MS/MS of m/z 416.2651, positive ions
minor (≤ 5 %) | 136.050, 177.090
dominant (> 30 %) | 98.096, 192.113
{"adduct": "[M+H]+", "neutral_mass": "415.2583", "formula": "C22H33N5O3", "precursor_ion": "C22H34N5O3+", "groups": "urea; piperidine; imidazole", "smiles": "CC(C)(C)c1cn2nc(OCC3CCN(C(=O)NC4CCOCC4)CC3)ccc2n1", "instrument": "Orbitrap ID-X", "collision_energy": "60% (normalized)"}
